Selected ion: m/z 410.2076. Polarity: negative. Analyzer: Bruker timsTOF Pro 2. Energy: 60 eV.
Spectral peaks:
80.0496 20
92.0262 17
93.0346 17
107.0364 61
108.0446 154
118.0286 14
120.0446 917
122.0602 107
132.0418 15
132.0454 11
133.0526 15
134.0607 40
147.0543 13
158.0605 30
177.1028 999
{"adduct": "[M+HCOO]-", "formula": "C22H27N3O2", "groups": "phenol; aniline nitrogen; urea; benzene ring; piperazine", "smiles": "O=C(NC(c1ccccc1)C1CCC1)N1CCN(c2cccc(O)c2)CC1"}
